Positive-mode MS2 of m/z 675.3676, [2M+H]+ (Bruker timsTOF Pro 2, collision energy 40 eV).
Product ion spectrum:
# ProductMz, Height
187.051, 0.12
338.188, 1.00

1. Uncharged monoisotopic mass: 337.1790
2. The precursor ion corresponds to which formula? C40H47N6O4+
3. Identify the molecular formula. C20H23N3O2
4. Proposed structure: O=C(c1ccc(-n2cc[nH]c2=O)cc1)N1CC(C2CC2)CC1C1CC1
